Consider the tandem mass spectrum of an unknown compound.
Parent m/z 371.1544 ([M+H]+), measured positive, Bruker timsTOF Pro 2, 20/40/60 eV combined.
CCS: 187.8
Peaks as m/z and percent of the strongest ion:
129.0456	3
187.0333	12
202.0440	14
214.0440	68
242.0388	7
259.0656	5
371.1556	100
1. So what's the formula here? C19H22N4O2S
2. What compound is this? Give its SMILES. CC(NC(=O)Cn1c(-c2cscn2)nc2ccccc21)C1CCOCC1
